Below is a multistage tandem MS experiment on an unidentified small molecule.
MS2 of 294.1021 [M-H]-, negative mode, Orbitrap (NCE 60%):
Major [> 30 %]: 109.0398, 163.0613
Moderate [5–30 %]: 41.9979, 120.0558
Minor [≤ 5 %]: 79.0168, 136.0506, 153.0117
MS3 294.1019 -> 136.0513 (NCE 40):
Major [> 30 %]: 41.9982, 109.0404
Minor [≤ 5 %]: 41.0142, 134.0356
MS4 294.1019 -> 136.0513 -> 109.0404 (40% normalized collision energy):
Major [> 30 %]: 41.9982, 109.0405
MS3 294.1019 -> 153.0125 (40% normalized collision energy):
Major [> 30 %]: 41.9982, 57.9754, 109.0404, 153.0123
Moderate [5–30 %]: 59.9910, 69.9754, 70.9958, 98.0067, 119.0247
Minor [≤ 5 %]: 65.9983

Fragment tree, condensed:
C12H16N5O2S- -(C6H10N2OS)-> C6H6N3O- -(CHN)-> C5H5N2O-
C12H16N5O2S- -(C6H11N3O)-> C6H5N2OS-
Formula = C12H17N5O2S
Smiles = COC(C)(C)c1nsc(NCc2nc(C)cc(=O)[nH]2)n1
